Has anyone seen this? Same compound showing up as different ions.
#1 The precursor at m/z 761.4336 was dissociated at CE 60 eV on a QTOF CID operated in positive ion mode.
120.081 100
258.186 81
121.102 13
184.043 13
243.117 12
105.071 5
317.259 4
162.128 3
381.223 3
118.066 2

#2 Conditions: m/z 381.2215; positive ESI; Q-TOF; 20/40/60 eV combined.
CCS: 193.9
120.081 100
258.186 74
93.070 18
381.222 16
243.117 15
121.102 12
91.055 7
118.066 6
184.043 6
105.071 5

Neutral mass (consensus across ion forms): 380.2132 from 761.4336 as [2M+H]+; 380.2142 from 381.2215 as [M+H]+
Empirical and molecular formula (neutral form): C20H32N2O3S
Identify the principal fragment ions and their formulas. from the [M+H]+ precursor, 258.186 C17H24NO+; 121.102 C9H13+; 120.081 C8H10N+; 93.070 C7H9+; 91.055 C7H7+
Top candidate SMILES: CC(C)NS(=O)(=O)Cc1ccccc1CNC(=O)CCC1CCCCC1
